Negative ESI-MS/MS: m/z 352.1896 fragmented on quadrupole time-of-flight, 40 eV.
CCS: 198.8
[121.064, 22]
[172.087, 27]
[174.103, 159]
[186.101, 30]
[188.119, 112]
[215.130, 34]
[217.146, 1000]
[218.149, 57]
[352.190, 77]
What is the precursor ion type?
[M-H]-
Computed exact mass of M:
353.1964
Best-fit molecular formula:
C18H23N7O
What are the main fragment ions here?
217.146 C12H17N4-; 215.130 C12H15N4-; 188.119 C11H14N3-; 174.103 C10H12N3-
Rings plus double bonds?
11
Functional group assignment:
amide, pyrrolidine
Give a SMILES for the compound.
CNc1cnc(C(=O)N2CC(c3nc(C4CC4)n[nH]3)C(C3CC3)C2)cn1
